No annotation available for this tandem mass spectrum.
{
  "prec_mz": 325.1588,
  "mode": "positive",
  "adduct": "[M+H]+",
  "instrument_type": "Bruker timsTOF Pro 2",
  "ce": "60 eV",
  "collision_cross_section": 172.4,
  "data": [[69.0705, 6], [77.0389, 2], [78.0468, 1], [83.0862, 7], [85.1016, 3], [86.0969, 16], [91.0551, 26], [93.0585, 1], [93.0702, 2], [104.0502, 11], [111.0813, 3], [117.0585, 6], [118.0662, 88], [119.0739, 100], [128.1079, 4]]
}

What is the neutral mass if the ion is [M+H]+? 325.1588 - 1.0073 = 324.1515 Da.
Accurate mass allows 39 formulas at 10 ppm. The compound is C16H24N2O3S (+2.3 ppm, 6 rings plus double bonds).
Explained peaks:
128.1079 C7H14NO+, loss of C9H11NO2S
119.0739 C8H9N+, loss of C8H16NO3S
118.0662 C8H8N+, loss of C8H17NO3S
117.0585 C8H7N+, loss of C8H18NO3S
91.0551 C7H7+, loss of C9H18N2O3S; benzyl/tropylium
86.0969 C5H12N+, loss of C11H13NO3S
85.1016 C6H13+, loss of C10H12N2O3S
83.0862 C6H11+, loss of C10H14N2O3S
69.0705 C5H9+, loss of C11H16N2O3S
The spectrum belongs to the C16H24N2O3S compound CC(NC(=O)CC(C)C1CC1)c1ccccc1NS(C)(=O)=O.
Positional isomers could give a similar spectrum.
